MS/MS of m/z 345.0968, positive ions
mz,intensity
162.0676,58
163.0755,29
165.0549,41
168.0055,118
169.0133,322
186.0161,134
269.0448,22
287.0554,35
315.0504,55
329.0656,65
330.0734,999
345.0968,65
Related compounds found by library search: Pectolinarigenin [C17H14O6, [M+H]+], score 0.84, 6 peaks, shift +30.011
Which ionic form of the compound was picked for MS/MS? [M+H]+
Mass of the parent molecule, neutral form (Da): 344.0896
Formula: C18H16O7
Inferred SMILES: COc1ccc(-c2cc(=O)c3c(O)c(OC)c(O)cc3o2)cc1OC
Name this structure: Eupatilin
MS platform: Orbitrap ID-X
Collision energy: NCE 45
